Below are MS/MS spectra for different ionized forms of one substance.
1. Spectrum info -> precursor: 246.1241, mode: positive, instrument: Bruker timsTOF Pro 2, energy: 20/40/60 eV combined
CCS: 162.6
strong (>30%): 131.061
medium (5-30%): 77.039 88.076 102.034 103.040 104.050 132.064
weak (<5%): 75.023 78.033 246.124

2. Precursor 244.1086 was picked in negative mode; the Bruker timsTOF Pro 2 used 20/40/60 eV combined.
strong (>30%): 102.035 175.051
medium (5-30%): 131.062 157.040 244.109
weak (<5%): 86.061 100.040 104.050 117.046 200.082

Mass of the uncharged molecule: 245.1168 from 246.1241 as [M+H]+, 245.1159 from 244.1086 as [M-H]-.
Elemental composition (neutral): C13H15N3O2. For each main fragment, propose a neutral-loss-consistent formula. from the [M+H]+ precursor, 131.061 C8H7N2+, 104.050 C7H6N+, 102.034 C7H4N+, 88.076 C4H10NO+, 77.039 C6H5+. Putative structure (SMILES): N#Cc1ccc(NCC(=O)N2CCOCC2)cc1.
